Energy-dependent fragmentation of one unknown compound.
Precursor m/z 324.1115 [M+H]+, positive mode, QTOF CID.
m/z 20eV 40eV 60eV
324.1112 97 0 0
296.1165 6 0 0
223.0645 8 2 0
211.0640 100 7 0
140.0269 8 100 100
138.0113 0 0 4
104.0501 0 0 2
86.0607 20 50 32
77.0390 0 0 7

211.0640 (C10H12ClN2O+) is most intense at low collision energy but is overtaken by 140.0269 (C7H7ClN+) at high collision energy.
FRAGMENTS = 211.0640 C10H12ClN2O+, 140.0269 C7H7ClN+, 86.0607 C4H8NO+
FORMULA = C15H18ClN3O3
SMILES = O=C(NC1CCN(c2ccccc2Cl)C1=O)C1CNCCO1
NAME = N-[1-(2-chlorophenyl)-2-oxopyrrolidin-3-yl]morpholine-2-carboxamide
